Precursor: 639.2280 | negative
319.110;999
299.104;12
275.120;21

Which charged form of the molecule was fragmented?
[2M-H]-
Top-ranked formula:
C16H17FN2O4
Precursor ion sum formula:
C32H33F2N4O8-
Major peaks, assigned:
319.110 C16H16FN2O4-
SMILES:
CCc1noc(CC)c1CC(=O)Nc1cc(C(=O)O)ccc1F
MS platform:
Bruker timsTOF Pro 2
Collision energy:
20 eV
Collision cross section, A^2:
248.0
